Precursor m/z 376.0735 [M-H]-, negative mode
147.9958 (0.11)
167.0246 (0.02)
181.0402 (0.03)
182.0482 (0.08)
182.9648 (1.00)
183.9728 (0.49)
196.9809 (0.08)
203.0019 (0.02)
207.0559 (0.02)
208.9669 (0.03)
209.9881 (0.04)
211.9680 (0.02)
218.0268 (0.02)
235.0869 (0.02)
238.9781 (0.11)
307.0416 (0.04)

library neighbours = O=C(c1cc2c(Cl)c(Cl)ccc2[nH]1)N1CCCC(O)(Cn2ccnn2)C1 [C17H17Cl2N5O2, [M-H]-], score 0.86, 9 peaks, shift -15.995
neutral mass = 377.0810
formula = C17H17Cl2N5O
fragments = 238.9781 C10H5Cl2N2O-, 183.9728 C8H4Cl2N-, 182.9648 C8H3Cl2N-
smiles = c1cc2[nH]c(C(=O)N3CCCC(Cn4ccnn4)C3)cc2c(Cl)c1Cl
name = 4,5-dichloro-2-{3-[(1H-1,2,3-triazol-1-yl)methyl]piperidine-1-carbonyl}-1H-indole
instrument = Bruker timsTOF Pro 2
collision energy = 60 eV
ccs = 185.0
